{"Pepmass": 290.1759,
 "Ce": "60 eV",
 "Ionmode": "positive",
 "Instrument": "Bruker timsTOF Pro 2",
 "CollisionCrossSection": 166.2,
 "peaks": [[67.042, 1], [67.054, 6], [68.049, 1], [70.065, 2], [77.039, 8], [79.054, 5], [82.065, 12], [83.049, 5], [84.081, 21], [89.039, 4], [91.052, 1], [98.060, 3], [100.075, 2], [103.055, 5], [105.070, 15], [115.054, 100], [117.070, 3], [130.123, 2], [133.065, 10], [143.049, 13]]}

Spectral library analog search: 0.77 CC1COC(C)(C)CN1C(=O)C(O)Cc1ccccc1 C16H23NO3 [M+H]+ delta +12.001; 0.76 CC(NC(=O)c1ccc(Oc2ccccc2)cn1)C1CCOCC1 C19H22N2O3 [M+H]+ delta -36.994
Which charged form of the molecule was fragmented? [M+H]+
Which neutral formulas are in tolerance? C17H23NO3 (+2.9 ppm), C7H21F2N7O3 (+4.3 ppm), C11H24N5O2P (+6.4 ppm), C12H21F2N5O (-9.7 ppm); 12 CHNOPSFCl formulas within 10 ppm
Give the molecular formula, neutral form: C17H23NO3
Motif-indicating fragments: 77.039 = phenyl
Which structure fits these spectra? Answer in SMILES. C1C(COCC)CCN1C(=O)C1(O)Cc2ccccc2C1
Best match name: 2-[3-(ethoxymethyl)pyrrolidine-1-carbonyl]-2,3-dihydro-1H-inden-2-ol
